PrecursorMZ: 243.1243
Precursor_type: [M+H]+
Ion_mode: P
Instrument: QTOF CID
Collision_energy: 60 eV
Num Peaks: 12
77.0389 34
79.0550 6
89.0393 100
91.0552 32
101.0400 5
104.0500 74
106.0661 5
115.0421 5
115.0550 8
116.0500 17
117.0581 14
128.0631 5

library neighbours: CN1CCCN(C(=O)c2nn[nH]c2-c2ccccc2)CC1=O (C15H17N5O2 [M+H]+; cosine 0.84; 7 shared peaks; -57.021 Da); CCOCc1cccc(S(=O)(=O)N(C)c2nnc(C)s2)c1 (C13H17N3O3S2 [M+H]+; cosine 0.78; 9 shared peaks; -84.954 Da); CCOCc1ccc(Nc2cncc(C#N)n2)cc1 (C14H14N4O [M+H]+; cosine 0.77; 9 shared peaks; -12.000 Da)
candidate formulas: C13H14N4O (+1.1 ppm), C8H14F4N4 (+6.5 ppm), C12H18O5 (+6.6 ppm), C7H16F2N4O3 (-8.4 ppm); 11 CHNOPSFCl formulas within 10 ppm
formula: C13H14N4O
rdbe: 9
smiles: O=C(NCC1CC1)c1nn[nH]c1-c1ccccc1
